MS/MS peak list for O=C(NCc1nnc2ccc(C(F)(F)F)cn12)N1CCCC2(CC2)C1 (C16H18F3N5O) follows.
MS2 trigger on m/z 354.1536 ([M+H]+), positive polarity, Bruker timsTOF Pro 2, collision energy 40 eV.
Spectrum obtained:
strong (>30%): 243.0492 200.0435
medium (5-30%): 188.0441 95.0867 138.0918 112.1131
weak (<5%): 110.0975
CCS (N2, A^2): 181.4
